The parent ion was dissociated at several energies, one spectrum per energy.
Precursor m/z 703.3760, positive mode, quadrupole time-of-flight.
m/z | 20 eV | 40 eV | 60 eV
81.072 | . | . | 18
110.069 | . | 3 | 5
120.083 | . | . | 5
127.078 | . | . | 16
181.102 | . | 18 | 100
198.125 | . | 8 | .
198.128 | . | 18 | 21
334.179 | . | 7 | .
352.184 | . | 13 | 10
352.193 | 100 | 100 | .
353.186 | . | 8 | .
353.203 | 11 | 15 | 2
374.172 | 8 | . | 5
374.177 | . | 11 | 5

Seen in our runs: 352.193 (C22H26NO3+) tops the low-energy scan, 181.102 (C14H13+) tops the high-energy scan.
{"adduct": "[2M+H]+", "formula": "C22H25NO3", "smiles": "C1CC(C(=O)O)CCC1C(=O)NCC(c1ccccc1)c1ccccc1"}
